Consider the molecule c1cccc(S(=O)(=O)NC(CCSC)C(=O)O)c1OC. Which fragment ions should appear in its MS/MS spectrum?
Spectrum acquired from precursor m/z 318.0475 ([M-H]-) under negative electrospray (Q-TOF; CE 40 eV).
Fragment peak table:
77.0409 571
77.9652 59
92.0504 23
105.0363 100
107.0394 383
107.0508 442
153.9971 40
171.0125 678
172.0204 50
180.0087 32
186.0230 999
212.0375 77
